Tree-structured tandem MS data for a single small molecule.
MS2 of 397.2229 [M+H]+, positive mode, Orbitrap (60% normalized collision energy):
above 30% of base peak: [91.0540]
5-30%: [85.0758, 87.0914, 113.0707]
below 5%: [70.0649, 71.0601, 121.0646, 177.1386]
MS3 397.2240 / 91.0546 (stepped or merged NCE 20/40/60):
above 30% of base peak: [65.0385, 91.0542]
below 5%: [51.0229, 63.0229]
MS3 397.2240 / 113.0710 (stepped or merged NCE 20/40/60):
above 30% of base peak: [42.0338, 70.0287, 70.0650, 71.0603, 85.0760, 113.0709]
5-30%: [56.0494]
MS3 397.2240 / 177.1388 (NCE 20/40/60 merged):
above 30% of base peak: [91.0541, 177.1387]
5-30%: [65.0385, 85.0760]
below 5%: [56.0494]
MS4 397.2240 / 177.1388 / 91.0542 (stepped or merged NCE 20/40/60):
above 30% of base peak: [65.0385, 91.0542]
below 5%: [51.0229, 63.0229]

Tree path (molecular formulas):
C22H29N4O3+, minus C15H22N4O3 gives C7H7+
C22H29N4O3+, minus C17H20N2O2 gives C5H9N2O+
C22H29N4O3+, minus C11H12N2O3 gives C11H17N2+, minus C4H10N2 gives C7H7+
formula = C22H28N4O3
smiles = COc1cccc(CNC(=O)N2CCN(C(=O)N(C)Cc3ccccc3)CC2)c1
